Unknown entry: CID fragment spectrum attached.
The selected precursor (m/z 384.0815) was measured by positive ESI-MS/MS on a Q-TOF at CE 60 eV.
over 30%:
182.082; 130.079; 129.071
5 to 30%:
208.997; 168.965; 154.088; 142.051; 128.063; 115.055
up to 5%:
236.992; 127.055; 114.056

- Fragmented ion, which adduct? [M+H]+
- Composition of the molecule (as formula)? C17H22BrNO4
- Connectivity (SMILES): COCCC(Cc1cccc(Br)c1)C(=O)N1CCC(C(=O)O)C1
